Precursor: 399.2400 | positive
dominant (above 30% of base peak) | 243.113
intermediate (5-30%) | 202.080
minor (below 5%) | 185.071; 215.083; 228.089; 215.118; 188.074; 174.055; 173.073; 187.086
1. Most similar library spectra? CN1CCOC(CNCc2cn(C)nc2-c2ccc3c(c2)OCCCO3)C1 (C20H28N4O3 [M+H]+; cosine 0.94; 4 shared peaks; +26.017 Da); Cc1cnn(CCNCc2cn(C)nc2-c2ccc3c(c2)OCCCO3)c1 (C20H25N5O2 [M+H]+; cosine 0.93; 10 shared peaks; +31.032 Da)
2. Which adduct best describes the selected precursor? [M+H]+
3. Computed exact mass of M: 398.2318
4. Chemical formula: C22H30N4O3
5. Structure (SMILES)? Cn1cc(CNCC2CN(C3CC3)CCO2)c(-c2ccc3c(c2)OCCCO3)n1
6. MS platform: Bruker timsTOF Pro 2
7. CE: 40 eV
8. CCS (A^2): 195.1
